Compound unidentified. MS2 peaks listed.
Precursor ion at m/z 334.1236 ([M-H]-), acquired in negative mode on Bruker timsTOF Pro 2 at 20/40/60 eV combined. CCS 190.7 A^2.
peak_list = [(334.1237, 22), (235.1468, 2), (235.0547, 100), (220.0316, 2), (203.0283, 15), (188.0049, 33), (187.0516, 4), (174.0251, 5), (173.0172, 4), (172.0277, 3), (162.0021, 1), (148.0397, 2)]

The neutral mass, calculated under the [M-H]- assumption, is 334.1236 + 1.0073 = 335.1309 Da.
Elemental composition C16H21N3O3S (+1.5 ppm, RDBE 8), picked from 58 formulas within 10 ppm.
Peak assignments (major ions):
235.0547 C11H11N2O2S-, loss of C5H9NO
203.0283 C10H7N2OS-, loss of C6H13NO2
173.0172 C9H5N2S-, loss of C7H15NO3
Each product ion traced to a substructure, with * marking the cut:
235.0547 *Nc1nc(-c2ccc(OC)cc2OC)cs1
Final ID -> CC(C)(C)NC(=O)Nc1nc(-c2ccc(OC)cc2OC)cs1 | C16H21N3O3S
